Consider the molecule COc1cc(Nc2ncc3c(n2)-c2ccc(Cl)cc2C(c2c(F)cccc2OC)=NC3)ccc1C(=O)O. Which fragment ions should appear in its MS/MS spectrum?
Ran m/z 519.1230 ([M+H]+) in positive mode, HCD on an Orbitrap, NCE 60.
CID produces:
139.055/100 | 109.045/72 = C7H6F+ | 300.060/61 | 111.060/46 | 311.039/42 | 328.078/38 | 278.086/28 | 125.040/27 = C7H6FO+
